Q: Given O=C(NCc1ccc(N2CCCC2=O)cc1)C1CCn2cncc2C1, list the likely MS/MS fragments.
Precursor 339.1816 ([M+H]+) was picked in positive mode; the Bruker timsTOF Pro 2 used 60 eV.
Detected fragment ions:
tall, above 30% of base peak: [174.092 [C11H12NO+]; 106.066 [C7H8N+]]
medium, 5-30%: [146.097 [C10H12N+]; 144.081 [C10H10N+]; 131.086 [C10H11+]; 121.076 [C7H9N2+]; 119.073 [C8H9N+]; 118.065 [C8H8N+]; 94.066 [C6H8N+]; 91.055 [C7H7+]; 69.034 [C4H5O+]]
short, below 5%: [77.039 [C6H5+]]
Collision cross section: 172.8
